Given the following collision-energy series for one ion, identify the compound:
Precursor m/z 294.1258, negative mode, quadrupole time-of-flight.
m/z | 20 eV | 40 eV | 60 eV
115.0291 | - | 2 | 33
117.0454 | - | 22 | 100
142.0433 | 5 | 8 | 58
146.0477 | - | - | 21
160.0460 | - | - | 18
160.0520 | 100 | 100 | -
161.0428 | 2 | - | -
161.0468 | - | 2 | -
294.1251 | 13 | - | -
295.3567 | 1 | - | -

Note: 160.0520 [C8H6N3O-] is the top peak at low CE, replaced by 117.0454 [C7H5N2-] once the energy is high.
adduct	[M-H]-
fragments	160.0520 C8H6N3O-, 146.0477 C8H6N2O-, 117.0454 C7H5N2-, 115.0291 C7H3N2-
formula	C17H17N3O2
smiles	COc1ccc(CCNc2nc3ccccc3c(=O)[nH]2)cc1
